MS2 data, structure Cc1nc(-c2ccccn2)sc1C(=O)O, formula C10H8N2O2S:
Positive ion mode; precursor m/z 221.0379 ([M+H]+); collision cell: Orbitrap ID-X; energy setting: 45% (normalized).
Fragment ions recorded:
weak (below 5%): 83.0127,119.0605,144.0681
medium (5-30%): 70.9949,96.0444,132.0684,133.0761,110.0601,175.0328 [C9H7N2S+],203.0277 [C10H7N2OS+]
strong (above 30% of base peak): 177.0484 [C9H9N2S+],221.0383 [C10H9N2O2S+],73.0106,105.0448,44.9794,136.0217
